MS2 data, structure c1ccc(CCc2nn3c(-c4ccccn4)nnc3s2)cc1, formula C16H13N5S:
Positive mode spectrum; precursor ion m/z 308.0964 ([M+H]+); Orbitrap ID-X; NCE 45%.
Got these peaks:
79.054 | 11
91.054 | 2
95.049 | 2
103.054 | 11
105.044 | 39
105.069 | 100
115.054 | 2
128.049 | 7
130.064 | 17
145.075 | 6
146.059 | 11
179.038 | 3
190.030 | 2
217.041 | 8
249.113 | 6
308.096 | 20
